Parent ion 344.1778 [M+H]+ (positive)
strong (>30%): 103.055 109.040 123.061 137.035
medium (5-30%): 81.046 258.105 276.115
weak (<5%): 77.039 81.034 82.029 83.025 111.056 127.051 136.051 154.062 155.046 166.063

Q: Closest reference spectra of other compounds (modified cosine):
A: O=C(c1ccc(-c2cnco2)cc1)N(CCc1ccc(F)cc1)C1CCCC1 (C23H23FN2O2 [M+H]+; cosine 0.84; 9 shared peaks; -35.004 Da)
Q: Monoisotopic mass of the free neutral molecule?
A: 343.1696
Q: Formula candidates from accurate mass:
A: C20H26NO2P (+1.2 ppm), C10H24F2N7O2P (+2.4 ppm), C18H27ClFNO2 (-2.7 ppm), C19H22FN3O2 (+2.7 ppm), C14H20F3N7 (-7.9 ppm); 44 CHNOPSFCl formulas within 10 ppm
Q: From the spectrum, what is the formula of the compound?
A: C19H22FN3O2
Q: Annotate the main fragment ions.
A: 276.115 C14H15FN3O2+; 258.105 C14H13FN3O+; 154.062 C6H8N3O2+; 137.035 C6H5N2O2+; 123.061 C8H8F+
Q: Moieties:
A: amide, methoxy, benzene ring, aryl fluoride
Q: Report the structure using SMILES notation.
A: COc1ccc(C(=O)N(CCc2cccc(F)c2)C2CCCC2)nn1
Q: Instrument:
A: Bruker timsTOF Pro 2
Q: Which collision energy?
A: 40 eV
Q: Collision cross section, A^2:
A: 175.6
